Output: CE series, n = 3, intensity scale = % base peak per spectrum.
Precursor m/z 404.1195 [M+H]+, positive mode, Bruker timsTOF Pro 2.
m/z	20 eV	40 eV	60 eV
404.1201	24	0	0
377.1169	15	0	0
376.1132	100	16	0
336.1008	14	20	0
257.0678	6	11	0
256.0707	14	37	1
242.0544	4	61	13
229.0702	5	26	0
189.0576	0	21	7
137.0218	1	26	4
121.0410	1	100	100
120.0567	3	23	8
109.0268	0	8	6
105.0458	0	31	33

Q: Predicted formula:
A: C16H12F3N9O
Q: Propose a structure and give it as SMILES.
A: FC(F)(F)C1(c2nc(-c3ccncc3)no2)CCN(c2nccn3nnnc23)C1
